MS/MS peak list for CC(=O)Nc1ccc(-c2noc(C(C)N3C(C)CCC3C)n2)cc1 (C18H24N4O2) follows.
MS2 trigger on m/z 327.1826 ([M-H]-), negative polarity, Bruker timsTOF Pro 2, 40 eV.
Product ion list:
BEGIN PEAKS
158.0354  1.00 = C8H4N3O-
159.0441  0.07
173.0596  0.17
END PEAKS
Collision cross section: 192.6
